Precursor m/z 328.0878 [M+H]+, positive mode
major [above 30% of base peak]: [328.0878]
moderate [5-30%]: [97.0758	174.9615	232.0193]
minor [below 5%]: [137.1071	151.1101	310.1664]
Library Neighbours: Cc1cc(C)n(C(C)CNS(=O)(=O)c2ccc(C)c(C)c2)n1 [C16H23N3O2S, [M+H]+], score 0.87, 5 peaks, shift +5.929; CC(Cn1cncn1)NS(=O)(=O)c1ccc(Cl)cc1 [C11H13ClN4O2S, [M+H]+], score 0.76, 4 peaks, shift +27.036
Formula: C14H18ClN3O2S
Precursor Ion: C14H19ClN3O2S+
Smiles: c1cc(Cl)ccc1S(=O)(=O)NC(C)Cn1nc(C)cc1C
Instrument: Orbitrap ID-X
Collision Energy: 20% (normalized)
